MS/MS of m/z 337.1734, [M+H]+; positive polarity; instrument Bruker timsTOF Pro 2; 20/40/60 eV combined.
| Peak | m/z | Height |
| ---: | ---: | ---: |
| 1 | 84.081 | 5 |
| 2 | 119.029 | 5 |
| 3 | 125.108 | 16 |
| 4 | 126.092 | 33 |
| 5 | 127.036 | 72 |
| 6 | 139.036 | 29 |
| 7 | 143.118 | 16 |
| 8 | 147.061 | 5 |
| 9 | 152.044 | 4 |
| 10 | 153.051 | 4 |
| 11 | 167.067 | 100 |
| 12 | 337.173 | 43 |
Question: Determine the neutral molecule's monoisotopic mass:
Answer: 336.1649
Question: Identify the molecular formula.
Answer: C18H22F2N2O2
Question: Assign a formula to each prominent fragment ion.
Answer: 167.067 C10H9F2+, 147.061 C10H8F+, 143.118 C7H15N2O+, 139.036 C8H5F2+, 127.036 C7H5F2+, 126.092 C7H12NO+, 125.108 C7H13N2+, 119.029 C8H4F+
Question: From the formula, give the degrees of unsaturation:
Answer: 8
Question: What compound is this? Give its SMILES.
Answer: CC1(C)NC(=O)CCC1NC(=O)C1(c2ccc(F)cc2F)CCC1
Question: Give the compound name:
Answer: 1-(2,4-difluorophenyl)-N-(2,2-dimethyl-6-oxopiperidin-3-yl)cyclobutane-1-carboxamide
